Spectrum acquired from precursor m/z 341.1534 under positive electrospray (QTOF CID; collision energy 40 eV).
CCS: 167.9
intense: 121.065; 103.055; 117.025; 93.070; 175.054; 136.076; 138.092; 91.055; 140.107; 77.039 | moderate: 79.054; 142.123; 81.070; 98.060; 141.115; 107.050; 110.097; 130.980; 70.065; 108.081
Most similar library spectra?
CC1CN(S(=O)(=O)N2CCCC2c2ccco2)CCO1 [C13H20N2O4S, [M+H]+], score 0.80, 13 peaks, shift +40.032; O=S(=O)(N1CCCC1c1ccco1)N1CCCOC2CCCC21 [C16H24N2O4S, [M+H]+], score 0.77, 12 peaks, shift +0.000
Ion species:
[M+H]+
Possible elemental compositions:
C16H24N2O4S (+1.3 ppm), C14H26F2N2OS2 (+1.9 ppm), C16H21FN2O5 (+7.9 ppm), C13H28N2O4S2 (-8.6 ppm), C13H20N6O5 (-10.0 ppm); 58 CHNOPSFCl formulas within 10 ppm
State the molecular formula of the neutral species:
C16H24N2O4S
Formula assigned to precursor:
C16H25N2O4S+
Product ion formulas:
121.065 C8H9O+; 117.025 C4H7NOS+; 103.055 C8H7+
What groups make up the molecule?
sulfonamide, morpholine, pyrrolidine, furan
Output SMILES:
O=S(=O)(N1CCCC1c1ccco1)N1CCOC2CCCCC21
